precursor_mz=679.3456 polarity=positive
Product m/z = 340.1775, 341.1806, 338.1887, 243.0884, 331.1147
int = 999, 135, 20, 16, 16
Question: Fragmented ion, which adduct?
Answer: [2M+H]+
Question: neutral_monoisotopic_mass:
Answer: 339.1695
Question: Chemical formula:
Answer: C18H21N5O2
Question: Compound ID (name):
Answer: 1-cyclopentyl-5-oxo-N-[2-(4H-1,2,4-triazol-3-yl)phenyl]pyrrolidine-3-carboxamide
Question: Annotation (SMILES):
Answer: O=C(Nc1ccccc1-c1nnc[nH]1)C1CC(=O)N(C2CCCC2)C1
Question: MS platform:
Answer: Bruker timsTOF Pro 2
Question: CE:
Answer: 20 eV
Question: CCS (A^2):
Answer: 252.6
